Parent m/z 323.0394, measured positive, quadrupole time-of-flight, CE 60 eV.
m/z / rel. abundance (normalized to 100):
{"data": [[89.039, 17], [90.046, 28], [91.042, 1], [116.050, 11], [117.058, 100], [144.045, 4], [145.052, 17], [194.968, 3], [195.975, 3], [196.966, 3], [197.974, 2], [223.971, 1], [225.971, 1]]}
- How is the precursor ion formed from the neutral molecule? [M+H]+
- Neutral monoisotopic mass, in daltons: 322.0317
- Formula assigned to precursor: C14H16BrN2O2+
- List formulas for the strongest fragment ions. 145.052 C9H7NO+; 117.058 C8H7N+; 116.050 C8H6N+
- formula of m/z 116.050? C8H6N+
- Which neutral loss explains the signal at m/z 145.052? C5H9BrNO
- Molecular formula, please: C14H15BrN2O2
- Rings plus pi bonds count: 8
- Which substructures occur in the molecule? amide, pyridine, aryl bromide
- What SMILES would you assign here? O=C(NC1C2COCC21)c1cc(Br)cnc1C1CC1
